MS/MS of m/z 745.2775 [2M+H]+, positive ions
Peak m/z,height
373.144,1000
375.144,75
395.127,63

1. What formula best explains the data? C16H24N2O6S
2. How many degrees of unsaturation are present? 6
3. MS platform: Bruker timsTOF Pro 2
4. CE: 20 eV
5. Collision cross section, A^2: 265.5
